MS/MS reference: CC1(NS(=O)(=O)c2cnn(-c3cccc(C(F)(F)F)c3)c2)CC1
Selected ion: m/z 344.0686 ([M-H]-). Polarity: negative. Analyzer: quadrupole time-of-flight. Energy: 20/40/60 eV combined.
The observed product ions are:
m/z (Th): 344.069; 209.034; 211.049; 160.038; 184.038; 317.059; 169.021; 189.027
Relative: 100; 97; 72; 28; 20; 15; 14; 8
CCS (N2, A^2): 178.1
